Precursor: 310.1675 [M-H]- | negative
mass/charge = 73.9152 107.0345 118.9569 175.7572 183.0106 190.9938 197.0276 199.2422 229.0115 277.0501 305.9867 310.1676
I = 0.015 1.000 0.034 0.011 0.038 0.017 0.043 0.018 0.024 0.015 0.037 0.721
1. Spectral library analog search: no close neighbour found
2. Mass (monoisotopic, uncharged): 311.1746
3. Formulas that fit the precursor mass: C17H21N5O (+0.5 ppm), C14H30FNOS2 (-1.6 ppm), C11H26ClN5O3 (+7.6 ppm), C12H27FN3O3P (-8.5 ppm), C17H26FNOS (+9.2 ppm); 20 CHNOPSFCl formulas within 10 ppm
4. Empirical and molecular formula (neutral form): C17H21N5O
5. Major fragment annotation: 107.0345 C4H3N4-
6. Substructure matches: amide; nitrile; benzene ring
7. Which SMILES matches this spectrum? c1(C#N)nncn1CC(=O)NC(C)c1ccc(CC(C)C)cc1
8. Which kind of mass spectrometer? Bruker timsTOF Pro 2
9. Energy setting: stepped 20/40/60 eV
10. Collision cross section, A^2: 204.4
